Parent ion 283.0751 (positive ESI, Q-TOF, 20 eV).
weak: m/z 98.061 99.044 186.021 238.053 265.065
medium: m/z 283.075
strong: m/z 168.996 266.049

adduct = [M+H]+
neutral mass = 282.0674
formula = C12H14N2O4S
smiles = COC(=O)c1ccc(C(=O)NC2CCC(=O)NC2)s1
